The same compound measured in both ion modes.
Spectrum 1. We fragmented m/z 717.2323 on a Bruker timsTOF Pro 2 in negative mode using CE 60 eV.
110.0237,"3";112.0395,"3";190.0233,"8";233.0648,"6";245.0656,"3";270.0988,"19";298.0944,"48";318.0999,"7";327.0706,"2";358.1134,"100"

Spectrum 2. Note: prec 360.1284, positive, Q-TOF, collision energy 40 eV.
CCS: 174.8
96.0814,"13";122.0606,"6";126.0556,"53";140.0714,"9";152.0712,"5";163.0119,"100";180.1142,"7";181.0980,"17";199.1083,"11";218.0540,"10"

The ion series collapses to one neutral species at 359.1198 from 717.2323 as [2M-H]-; 359.1211 from 360.1284 as [M+H]+.
Suggest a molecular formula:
C14H16F3N5O3
What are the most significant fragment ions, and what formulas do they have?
from the [M+H]+ precursor, 218.0540 C8H7F3N3O+; 163.0119 C5H2F3N2O+; 122.0606 C7H8NO+; 96.0814 C6H10N+
SMILES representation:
N1(C2CN(C(=O)c3nc[nH]c3C(F)(F)F)C2)CC(C(=O)NC)CC1=O
